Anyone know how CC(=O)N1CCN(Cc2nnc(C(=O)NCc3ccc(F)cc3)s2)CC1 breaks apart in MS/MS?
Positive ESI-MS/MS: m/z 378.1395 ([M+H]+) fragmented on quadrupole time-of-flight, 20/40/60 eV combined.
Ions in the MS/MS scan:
30-100%: m/z 99.092, 141.103
5-30%: m/z 86.060, 112.076
0-5%: m/z 70.065, 378.140
Collision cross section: 202.0
